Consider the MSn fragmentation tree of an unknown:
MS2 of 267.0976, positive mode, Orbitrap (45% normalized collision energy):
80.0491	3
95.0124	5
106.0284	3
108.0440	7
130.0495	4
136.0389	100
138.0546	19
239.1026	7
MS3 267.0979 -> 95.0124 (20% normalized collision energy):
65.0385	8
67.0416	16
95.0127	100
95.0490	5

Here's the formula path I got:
C12H15N2O5+ -(C7H12N2O3)-> C5H3O2+
Determine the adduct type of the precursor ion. [M+H]+
Molecular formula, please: C12H14N2O5
Best-matching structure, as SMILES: COc1ccc(C(=O)N2CCOC(C(=O)O)C2)cn1
